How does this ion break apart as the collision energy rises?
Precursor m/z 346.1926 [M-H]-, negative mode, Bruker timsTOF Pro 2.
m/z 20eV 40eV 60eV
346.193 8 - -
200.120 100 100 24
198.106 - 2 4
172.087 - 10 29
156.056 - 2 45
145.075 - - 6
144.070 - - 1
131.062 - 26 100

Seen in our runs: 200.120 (C12H14N3-) tops the low-energy scan, 131.062 (C8H7N2-) tops the high-energy scan.
What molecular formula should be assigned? C22H25N3O
Proposed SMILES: Cc1ccc(C)c(CC(=O)N2CCCC2c2nc3cc(C)ccc3[nH]2)c1
